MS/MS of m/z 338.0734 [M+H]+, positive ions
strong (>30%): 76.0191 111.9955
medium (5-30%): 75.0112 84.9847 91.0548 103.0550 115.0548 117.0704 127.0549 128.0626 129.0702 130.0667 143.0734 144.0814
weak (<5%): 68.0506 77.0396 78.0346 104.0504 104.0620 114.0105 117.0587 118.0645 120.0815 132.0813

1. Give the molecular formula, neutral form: C15H16ClN3O2S
2. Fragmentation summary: 115.0548 C9H7+; 111.9955 C5H3ClN+; 76.0191 C5H2N+
3. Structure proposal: NC1CN(S(=O)(=O)c2cncc(Cl)c2)CC1c1ccccc1
4. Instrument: Bruker timsTOF Pro 2
5. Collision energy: 60 eV
6. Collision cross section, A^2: 182.6
